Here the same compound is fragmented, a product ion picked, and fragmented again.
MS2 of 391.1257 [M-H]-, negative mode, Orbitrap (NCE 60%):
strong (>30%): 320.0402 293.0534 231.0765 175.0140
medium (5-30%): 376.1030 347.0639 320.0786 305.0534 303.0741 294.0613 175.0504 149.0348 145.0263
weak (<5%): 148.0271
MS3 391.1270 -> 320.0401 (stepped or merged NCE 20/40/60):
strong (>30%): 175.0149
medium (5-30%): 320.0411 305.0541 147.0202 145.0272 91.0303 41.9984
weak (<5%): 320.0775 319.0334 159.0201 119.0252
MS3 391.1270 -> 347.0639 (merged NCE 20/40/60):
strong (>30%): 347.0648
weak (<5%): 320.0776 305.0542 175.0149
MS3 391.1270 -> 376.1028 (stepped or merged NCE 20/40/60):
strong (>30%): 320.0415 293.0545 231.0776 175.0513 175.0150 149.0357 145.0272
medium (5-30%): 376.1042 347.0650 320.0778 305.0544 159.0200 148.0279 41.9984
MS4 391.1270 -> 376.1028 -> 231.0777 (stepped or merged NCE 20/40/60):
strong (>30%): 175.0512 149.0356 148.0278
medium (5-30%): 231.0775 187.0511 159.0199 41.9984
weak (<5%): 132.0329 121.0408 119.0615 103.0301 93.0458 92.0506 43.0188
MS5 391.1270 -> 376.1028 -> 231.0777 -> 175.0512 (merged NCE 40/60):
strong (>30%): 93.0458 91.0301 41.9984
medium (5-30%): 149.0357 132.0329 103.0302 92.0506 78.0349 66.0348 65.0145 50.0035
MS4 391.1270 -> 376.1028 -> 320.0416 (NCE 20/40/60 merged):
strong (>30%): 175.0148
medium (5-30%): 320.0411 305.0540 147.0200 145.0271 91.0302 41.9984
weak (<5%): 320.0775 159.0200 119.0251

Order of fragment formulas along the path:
C20H18F3N2O3- -(CH3)-> C19H15F3N2O3- -(C7H4F3)-> C12H11N2O3- -(C3H4O)-> C9H7N2O2-
C20H18F3N2O3- -(CH3)-> C19H15F3N2O3- -(C4H8)-> C15H7F3N2O3-
{"formula": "C20H19F3N2O3", "smiles": "COc1ccc(NC(=O)c2cccc(C(F)(F)F)c2)cc1N1CCCCC1=O"}
